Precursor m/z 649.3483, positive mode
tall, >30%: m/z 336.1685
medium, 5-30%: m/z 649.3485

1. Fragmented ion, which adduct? [2M+Na]+
2. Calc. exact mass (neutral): 313.1790
3. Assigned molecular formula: C18H23N3O2
4. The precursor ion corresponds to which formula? C36H46N6NaO4+
5. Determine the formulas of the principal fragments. 336.1685 C18H23N3NaO2+
6. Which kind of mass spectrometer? Bruker timsTOF Pro 2
7. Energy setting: 20 eV
8. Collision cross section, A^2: 273.4
